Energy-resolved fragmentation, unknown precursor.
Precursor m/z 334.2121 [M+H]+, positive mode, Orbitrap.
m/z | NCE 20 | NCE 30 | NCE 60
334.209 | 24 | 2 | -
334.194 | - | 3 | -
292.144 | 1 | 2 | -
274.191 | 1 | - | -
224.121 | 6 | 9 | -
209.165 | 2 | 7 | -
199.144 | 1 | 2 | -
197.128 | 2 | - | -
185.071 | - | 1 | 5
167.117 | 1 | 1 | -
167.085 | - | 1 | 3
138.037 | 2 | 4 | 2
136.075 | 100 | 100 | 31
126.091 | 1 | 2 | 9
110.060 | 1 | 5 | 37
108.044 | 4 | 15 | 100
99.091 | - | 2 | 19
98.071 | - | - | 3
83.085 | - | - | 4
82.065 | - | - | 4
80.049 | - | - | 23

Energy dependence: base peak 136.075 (C8H10NO+) at low CE -> 108.044 (C6H6NO+) at high CE.
Write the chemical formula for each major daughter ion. 136.075 C8H10NO+; 110.060 C6H8NO+; 108.044 C6H6NO+; 80.049 C5H6N+. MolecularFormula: C18H27N3O3. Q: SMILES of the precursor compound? CC(=O)N1CCC(CC(=O)N(C)Cc2cccnc2OCC)CC1. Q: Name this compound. 2-(1-ACETYLPIPERIDIN-4-YL)-N-[(2-ETHOXYPYRIDIN-3-YL)METHYL]-N-METHYLACETAMIDE.
